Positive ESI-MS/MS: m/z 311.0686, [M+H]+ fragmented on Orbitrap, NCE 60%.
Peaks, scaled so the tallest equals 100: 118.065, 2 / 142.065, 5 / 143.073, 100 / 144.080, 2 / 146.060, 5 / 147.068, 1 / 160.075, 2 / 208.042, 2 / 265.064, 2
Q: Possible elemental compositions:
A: C7H12F5N4O2P (-1.5 ppm), C15H11N4O2P (-2.1 ppm), C13H14N2O5S (-3.3 ppm); 40 CHNOPSFCl formulas within 5 ppm
Q: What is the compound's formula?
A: C13H14N2O5S
Q: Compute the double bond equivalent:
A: 8
Q: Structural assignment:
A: Cc1ccc(S(=O)(=O)NCC(O)C(=O)O)c2cccnc12
